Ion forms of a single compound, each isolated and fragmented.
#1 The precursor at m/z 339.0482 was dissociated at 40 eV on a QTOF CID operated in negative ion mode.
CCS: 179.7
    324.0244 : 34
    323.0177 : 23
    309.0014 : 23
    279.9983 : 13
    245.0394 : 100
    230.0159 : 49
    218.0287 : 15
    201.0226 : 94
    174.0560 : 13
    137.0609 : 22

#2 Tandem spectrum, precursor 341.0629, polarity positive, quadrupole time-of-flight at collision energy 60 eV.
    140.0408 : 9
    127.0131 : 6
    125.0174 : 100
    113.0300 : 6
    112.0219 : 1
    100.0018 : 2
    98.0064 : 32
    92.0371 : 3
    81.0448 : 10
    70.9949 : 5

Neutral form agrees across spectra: 340.0555 from 339.0482 as [M-H]-, 340.0556 from 341.0629 as [M+H]+.
1. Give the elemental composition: C14H16N2O4S2
2. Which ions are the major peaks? from the [M+H]+ precursor, 140.0408 C6H8N2S+; 125.0174 C5H5N2S+; 92.0371 C5H4N2+
3. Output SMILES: COc1ccc(S(=O)(=O)Nc2ccc(SC)nc2)cc1OC
